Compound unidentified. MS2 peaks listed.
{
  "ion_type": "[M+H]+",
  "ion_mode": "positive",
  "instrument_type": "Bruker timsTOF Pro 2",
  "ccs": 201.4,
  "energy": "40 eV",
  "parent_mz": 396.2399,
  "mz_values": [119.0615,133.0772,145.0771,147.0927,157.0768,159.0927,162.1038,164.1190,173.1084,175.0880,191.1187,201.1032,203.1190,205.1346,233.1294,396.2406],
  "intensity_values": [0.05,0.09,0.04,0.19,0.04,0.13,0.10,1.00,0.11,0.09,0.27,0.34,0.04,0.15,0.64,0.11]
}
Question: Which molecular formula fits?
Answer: C22H29N5O2
Question: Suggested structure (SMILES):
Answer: COCCn1nccc1C12CCC(C1)C2C(=O)N1CCC(c2ncccn2)CC1
